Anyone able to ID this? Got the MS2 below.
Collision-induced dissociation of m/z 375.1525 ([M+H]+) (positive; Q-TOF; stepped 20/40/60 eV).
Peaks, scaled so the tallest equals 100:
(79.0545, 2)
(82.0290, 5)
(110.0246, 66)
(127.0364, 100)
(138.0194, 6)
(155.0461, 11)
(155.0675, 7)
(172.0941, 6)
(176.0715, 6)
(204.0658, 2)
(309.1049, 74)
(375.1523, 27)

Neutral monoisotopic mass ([M+H]+): 375.1525 - 1.0073 = 374.1452 Da
Elemental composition C20H20F2N2O3 (+2.7 ppm, RDBE 11), picked from 104 formulas within 10 ppm.
Interpretation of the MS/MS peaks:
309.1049 C15H15F2N2O3+, loss of C5H6
172.0941 C9H12F2N+, loss of C11H9NO3
155.0675 C9H9F2+, loss of C11H12N2O3
155.0461 C6H7N2O3+, loss of C14H14F2
138.0194 C6H4NO3+, loss of C14H17F2N
127.0364 C7H5F2+, loss of C13H16N2O3
82.0290 C4H4NO+, loss of C16H17F2NO2
Parts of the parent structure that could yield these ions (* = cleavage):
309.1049 *C1C(=O)N(CC(=O)NC(C)Cc2c(F)cccc2F)C(=O)C1*
172.0941 *NC(C)Cc1c(F)cccc1F
155.0675 *C(C)Cc1c(F)cccc1F
127.0364 *Cc1c(F)cccc1F
The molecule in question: N-[1-(2,6-difluorophenyl)propan-2-yl]-2-{3,5-dioxo-4-azatricyclo[5.2.1.0,2,6]dec-8-en-4-yl}acetamide (C20H20F2N2O3), SMILES CC(Cc1c(F)cccc1F)NC(=O)CN1C(=O)C2C3C=CC(C3)C2C1=O.
